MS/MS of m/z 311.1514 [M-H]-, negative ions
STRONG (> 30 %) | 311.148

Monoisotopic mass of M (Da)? 312.1586. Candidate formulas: C17H20N4O2 (+0.2 ppm), C12H21ClN8 (+2.9 ppm), C11H26Cl2N6 (-3.0 ppm); 15 CHNOPSFCl formulas within 5 ppm. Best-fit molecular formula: C17H20N4O2. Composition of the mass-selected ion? C17H19N4O2-. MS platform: Orbitrap ID-X. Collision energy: 20% (normalized).
